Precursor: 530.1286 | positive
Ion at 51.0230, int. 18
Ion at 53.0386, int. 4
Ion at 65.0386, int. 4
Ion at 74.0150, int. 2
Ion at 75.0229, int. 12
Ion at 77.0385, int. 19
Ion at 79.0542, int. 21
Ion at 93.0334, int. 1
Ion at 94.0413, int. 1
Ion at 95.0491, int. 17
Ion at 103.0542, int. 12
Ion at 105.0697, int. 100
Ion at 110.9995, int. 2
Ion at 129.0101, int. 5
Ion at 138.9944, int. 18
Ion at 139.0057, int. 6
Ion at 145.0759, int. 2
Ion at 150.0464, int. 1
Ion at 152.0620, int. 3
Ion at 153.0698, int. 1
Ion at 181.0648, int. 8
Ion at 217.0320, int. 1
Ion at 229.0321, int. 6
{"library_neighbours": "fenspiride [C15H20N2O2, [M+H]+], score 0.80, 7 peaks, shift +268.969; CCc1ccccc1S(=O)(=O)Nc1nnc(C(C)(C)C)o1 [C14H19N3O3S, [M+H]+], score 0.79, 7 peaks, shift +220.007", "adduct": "[M+H]+", "formula": "C29H24ClN3O3S", "fragments": "105.0697 C8H9+, 79.0542 C6H7+, 77.0385 C6H5+", "diagnostic_ions": "77.0385 = phenyl", "smiles": "C(=O)(c1ccccc1Cl)N(Cc1ccc(C)cc1)Cc1ccc(-c2ccccc2S(=O)(=O)NC#N)cc1", "instrument": "Orbitrap ID-X, MSn scans merged into one pseudo-MS2", "collision_energy": "stepped or merged NCE 20/30/40/60"}
